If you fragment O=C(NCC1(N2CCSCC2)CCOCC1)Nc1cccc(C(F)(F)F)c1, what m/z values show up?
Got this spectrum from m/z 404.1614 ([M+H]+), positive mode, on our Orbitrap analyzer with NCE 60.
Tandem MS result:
42.0336 4 C2H4N+
43.0177 5 C2H3O+
44.0493 4 C2H6N+
67.0538 13 C5H7+
68.0491 3 C4H6N+
69.0695 14 C5H9+
76.0211 9 C2H6NS+
79.0538 15 C6H7+
81.0569 3 C5H7N+
84.0803 38 C5H10N+
96.0803 21 C6H10N+
97.0643 100 C6H9O+
104.0524 44 C4H10NS+
114.0909 7 C6H12NO+
162.0521 5 C7H7F3N+
205.0582 4 C8H8F3N2O+
